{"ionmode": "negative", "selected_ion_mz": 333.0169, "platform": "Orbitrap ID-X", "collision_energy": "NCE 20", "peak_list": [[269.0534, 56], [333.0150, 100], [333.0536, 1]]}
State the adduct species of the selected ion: [M-H]-. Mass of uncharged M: 334.0246. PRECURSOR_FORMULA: C15H10FN2O2S2-. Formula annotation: C15H11FN2O2S2. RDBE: 11. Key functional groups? sulfonamide, benzene ring, aryl fluoride. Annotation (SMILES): NS(=O)(=O)c1ccc(-c2sncc2-c2ccc(F)cc2)cc1.
